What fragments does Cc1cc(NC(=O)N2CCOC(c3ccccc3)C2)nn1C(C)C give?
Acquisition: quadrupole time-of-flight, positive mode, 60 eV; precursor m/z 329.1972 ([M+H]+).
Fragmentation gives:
│ mass/charge │ Intensity │ assignment │
│ 77.0393 │ 9 │ C6H5+ │
│ 79.0547 │ 4 │ C6H7+ │
│ 91.0547 │ 22 │ C7H7+ │
│ 96.0562 │ 16 │ C4H6N3+ │
│ 103.0547 │ 22 │ C8H7+ │
│ 105.0703 │ 9 │ C8H9+ │
│ 117.0578 │ 8 │ C8H7N+ │
│ 118.0656 │ 16 │ C8H8N+ │
│ 119.0733 │ 17 │ C8H9N+ │
│ 120.0809 │ 14 │ C8H10N+ │
│ 124.0510 │ 100 │ C5H6N3O+ │
│ 127.0547 │ 5 │ C10H7+ │
│ 128.0612 │ 14 │ C10H8+ │
│ 129.0696 │ 6 │ C10H9+ │
│ 130.0661 │ 10 │ C9H8N+ │
│ 131.0725 │ 6 │ C9H9N+ │
